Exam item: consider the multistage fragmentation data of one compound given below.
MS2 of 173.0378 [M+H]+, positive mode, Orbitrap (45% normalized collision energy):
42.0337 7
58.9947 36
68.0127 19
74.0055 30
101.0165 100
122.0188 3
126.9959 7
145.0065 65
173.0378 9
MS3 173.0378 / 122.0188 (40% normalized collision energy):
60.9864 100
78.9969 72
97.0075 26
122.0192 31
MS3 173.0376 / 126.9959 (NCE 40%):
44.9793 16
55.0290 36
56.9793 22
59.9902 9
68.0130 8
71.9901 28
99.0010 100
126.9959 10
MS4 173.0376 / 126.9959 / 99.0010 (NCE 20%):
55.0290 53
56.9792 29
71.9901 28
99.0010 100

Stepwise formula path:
C6H9N2O2S+, minus C2H6O gives C4H3N2OS+, minus CO gives C3H3N2S+
Q: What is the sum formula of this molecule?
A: C6H8N2O2S
Q: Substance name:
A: 2-(ethylamino)-1,3-thiazole-5-carboxylic acid
Q: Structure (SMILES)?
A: CCNc1ncc(C(=O)O)s1
